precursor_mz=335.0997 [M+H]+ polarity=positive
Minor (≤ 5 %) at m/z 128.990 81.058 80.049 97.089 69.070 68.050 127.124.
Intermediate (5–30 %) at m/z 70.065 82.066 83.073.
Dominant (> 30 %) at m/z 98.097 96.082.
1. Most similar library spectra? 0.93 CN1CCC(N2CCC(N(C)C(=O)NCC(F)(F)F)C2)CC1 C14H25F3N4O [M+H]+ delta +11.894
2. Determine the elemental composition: C14H20ClFN2O2S
3. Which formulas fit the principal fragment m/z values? 98.097 C6H12N+; 96.082 C6H10N+; 83.073 C5H9N+; 82.066 C5H8N+; 70.065 C4H8N+
4. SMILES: CCN(C1CCN(C)CC1)S(=O)(=O)c1cc(F)cc(Cl)c1
5. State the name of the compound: 3-chloro-N-ethyl-5-fluoro-N-(1-methylpiperidin-4-yl)benzene-1-sulfonamide
6. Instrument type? Bruker timsTOF Pro 2
7. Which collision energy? 60 eV
8. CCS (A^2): 172.5
